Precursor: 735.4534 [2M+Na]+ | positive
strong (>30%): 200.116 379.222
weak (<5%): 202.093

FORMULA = C19H28N6O
FRAGMENTS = 379.222 C19H28N6NaO+, 200.116 C10H15N3Na+
SMILES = Cc1ccnc(N2CCN(C(=O)Nc3ccn(CC(C)(C)C)n3)CC2)c1
INSTRUMENT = Bruker timsTOF Pro 2
COLLISION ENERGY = 40 eV
CCS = 287.2
